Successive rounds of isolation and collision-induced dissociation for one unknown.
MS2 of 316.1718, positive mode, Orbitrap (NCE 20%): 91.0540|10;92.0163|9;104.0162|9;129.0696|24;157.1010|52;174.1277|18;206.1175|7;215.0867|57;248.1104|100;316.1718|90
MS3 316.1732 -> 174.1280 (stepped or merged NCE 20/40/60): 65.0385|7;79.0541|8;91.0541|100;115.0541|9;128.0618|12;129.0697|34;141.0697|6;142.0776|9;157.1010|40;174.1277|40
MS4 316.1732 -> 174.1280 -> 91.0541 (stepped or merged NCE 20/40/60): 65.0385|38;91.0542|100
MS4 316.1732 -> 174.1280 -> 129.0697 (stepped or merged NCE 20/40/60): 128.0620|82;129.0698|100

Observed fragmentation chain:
C19H26NOS+ -(C7H10OS)-> C12H16N+ -(C5H9N)-> C7H7+
C19H26NOS+ -(C7H10OS)-> C12H16N+ -(C2H7N)-> C10H9+
- Which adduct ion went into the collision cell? [M+H]+
- Anyone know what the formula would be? C19H25NOS
- Putative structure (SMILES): C1CCCC1SCC(=O)N1CC2(CC(c3ccccc3)C2)C1
